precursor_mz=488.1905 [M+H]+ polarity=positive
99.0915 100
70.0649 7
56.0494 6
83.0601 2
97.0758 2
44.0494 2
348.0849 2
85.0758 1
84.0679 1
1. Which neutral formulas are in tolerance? C24H24F3N5O3 (+0.2 ppm), C19H28ClF2N9S (-2.6 ppm), C32H26ClN3 (+3.5 ppm); 133 CHNOPSFCl formulas within 5 ppm
2. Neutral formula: C24H24F3N5O3
3. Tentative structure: Cc1cc(-c2nc(CN3CCNCC3)no2)cc2c1C(=O)N(Cc1ccc(OC(F)(F)F)cc1)C2
4. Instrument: Orbitrap ID-X
5. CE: NCE 30
